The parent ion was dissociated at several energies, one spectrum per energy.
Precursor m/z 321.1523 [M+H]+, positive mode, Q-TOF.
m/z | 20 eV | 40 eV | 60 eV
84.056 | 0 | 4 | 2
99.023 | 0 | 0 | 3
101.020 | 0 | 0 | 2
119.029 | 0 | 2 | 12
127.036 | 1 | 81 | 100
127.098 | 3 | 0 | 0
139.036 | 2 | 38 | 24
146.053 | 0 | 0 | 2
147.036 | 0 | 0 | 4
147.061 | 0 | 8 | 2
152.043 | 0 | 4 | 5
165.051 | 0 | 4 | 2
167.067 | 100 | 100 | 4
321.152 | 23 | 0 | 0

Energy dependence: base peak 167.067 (C10H9F2+) at low CE -> 127.036 (C7H5F2+) at high CE.
- Write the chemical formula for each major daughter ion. 167.067 C10H9F2+; 139.036 C8H5F2+; 127.036 C7H5F2+; 119.029 C8H4F+
- Elemental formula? C16H18F2N4O
- Which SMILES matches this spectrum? CN(Cc1ncnn1C)C(=O)C1(c2ccc(F)cc2F)CCC1
- Name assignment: 1-(2,4-difluorophenyl)-N-methyl-N-[(1-methyl-1H-1,2,4-triazol-5-yl)methyl]cyclobutane-1-carboxamide
